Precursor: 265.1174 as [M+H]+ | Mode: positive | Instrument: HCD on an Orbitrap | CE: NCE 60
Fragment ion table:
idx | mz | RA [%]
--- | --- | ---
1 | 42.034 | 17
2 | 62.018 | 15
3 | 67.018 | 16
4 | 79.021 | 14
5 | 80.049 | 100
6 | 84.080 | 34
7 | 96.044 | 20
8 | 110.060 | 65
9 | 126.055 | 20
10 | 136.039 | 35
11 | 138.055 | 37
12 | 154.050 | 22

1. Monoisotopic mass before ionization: 264.1110
2. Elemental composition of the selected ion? C13H17N2O4+
3. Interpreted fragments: 138.055 C7H8NO2+, 136.039 C7H6NO2+, 110.060 C6H8NO+, 84.080 C5H10N+, 80.049 C5H6N+
4. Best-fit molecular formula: C13H16N2O4
5. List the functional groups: carboxylic acid; amide; pyridine; piperidine
6. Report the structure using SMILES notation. Cn1ccc(C(=O)N2CCCCC2C(=O)O)cc1=O
